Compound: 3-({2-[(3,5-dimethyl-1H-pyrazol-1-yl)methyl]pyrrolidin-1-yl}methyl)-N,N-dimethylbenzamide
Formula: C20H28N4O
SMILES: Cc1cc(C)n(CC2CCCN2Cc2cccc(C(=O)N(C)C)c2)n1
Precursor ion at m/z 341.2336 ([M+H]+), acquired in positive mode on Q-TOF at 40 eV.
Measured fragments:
	72.045 <3> = C3H6NO+
	91.054 <9> = C7H7+
	119.049 <100> = C8H7O+
	162.092 <33> = C10H12NO+
	200.108 <4> = C13H14NO+
	245.165 <21> = C15H21N2O+
Ion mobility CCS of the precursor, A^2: 182.2
